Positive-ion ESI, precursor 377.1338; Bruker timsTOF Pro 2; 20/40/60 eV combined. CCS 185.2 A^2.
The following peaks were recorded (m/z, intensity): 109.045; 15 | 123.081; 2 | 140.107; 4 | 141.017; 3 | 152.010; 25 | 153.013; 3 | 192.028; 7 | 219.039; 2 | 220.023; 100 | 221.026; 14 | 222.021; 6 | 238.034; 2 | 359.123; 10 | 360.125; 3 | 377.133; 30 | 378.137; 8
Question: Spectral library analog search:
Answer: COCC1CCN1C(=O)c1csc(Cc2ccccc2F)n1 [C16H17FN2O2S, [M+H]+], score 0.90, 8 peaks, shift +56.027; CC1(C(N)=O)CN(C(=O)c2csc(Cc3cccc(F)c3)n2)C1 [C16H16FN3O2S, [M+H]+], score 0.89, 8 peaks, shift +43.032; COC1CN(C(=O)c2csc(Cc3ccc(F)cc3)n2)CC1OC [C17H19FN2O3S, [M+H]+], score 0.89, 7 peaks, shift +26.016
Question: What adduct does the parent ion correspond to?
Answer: [M+H]+
Question: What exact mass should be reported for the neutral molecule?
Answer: 376.1257
Question: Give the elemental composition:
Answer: C19H21FN2O3S
Question: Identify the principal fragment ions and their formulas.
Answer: 359.123 C19H20FN2O2S+; 220.023 C11H7FNOS+; 109.045 C7H6F+
Question: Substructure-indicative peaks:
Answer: 109.045 = fluorobenzyl
Question: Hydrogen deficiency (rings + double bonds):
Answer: 10
Question: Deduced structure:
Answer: O=C(O)CCC1CCCCN1C(=O)c1csc(Cc2ccccc2F)n1
